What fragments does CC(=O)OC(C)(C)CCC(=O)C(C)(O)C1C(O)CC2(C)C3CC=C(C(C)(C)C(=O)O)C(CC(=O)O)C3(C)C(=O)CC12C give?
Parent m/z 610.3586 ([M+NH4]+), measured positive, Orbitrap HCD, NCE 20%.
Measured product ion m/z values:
113.096 67 C7H13O+
185.117 20 C10H17O3+
203.107 27 C13H15O2+
451.284 26 C29H39O4+
469.295 37 C29H41O5+
487.305 100 C29H43O6+
515.301 30 C30H43O7+
533.311 70 C30H45O8+
